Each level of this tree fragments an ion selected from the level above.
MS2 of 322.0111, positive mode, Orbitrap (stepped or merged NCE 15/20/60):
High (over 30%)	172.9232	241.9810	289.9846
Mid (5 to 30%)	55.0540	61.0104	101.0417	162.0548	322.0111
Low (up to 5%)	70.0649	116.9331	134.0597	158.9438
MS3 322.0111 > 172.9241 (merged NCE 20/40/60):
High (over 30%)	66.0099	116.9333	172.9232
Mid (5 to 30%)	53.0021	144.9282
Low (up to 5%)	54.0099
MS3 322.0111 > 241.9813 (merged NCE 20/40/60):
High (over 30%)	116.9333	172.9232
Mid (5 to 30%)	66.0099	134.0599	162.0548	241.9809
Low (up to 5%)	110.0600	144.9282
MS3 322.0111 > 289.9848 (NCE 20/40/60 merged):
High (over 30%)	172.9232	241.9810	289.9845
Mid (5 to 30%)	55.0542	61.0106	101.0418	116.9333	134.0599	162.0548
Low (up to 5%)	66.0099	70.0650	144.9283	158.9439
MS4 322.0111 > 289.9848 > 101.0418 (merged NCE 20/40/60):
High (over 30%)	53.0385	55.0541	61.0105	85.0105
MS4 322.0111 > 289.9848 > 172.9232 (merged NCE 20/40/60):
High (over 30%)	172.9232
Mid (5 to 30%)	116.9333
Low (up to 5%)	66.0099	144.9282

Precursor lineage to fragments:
C11H17BrNO3S+ -(C6H15NOS)-> C5H2BrO2+
C11H17BrNO3S+ -(C2H8OS)-> C9H9BrNO2+
C11H17BrNO3S+ -(CH4O)-> C10H13BrNO2S+ -(C5H4BrNO2)-> C5H9S+
C11H17BrNO3S+ -(CH4O)-> C10H13BrNO2S+ -(C5H11NS)-> C5H2BrO2+
What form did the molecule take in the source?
[M+H]+
Proposed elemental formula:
C11H16BrNO3S
Compound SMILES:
S(C)CCC(CNC(=O)c1ccc(Br)o1)OC
